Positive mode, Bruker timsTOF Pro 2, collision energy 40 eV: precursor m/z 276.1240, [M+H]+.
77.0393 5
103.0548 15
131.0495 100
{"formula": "C15H17NO4", "fragments": "131.0495 C9H7O+; 103.0548 C8H7+; 77.0393 C6H5+", "diagnostic_ions": "77.0393 = phenyl", "smiles": "O=C(O)CC1CN(Cc2coc3ccccc23)CCO1"}
